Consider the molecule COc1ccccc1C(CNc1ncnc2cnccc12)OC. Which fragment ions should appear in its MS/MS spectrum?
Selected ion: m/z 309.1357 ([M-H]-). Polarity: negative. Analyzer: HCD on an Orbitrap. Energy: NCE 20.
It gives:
- tall [over 30%]: 309.1357 [C17H17N4O2-]
- medium [5 to 30%]: 158.0592 [C8H6N4-]	277.1091 [C16H13N4O-]
- short [up to 5%]: 190.0488	245.0826 [C15H9N4-]
